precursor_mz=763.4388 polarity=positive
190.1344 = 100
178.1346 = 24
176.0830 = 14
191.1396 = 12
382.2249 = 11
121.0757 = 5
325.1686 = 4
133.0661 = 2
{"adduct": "[2M+H]+", "formula": "C21H27N5O2", "name": "3-(2-hydroxy-2,3-dihydro-1H-inden-1-yl)-1-{[6-(4-methylpiperazin-1-yl)pyridin-3-yl]methyl}urea", "smiles": "CN1CCN(c2ccc(CNC(=O)NC3c4ccccc4CC3O)cn2)CC1", "instrument": "Bruker timsTOF Pro 2", "collision_energy": "60 eV", "ccs": "270.7"}
